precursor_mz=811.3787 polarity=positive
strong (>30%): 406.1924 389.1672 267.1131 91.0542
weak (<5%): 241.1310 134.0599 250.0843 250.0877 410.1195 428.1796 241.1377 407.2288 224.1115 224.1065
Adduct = [2M+H]+
Neutral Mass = 405.1853
Formula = C24H24FN3O2
Fragments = 406.1924 C24H25FN3O2+, 267.1131 C16H15N2O2+, 91.0542 C7H7+
Name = 3-{[benzyl({[2-(4-fluorophenyl)ethyl]carbamoyl})amino]methyl}benzamide
Smiles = NC(=O)c1cccc(CN(Cc2ccccc2)C(=O)NCCc2ccc(F)cc2)c1
Instrument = Bruker timsTOF Pro 2
Collision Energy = 40 eV
Ccs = 276.0
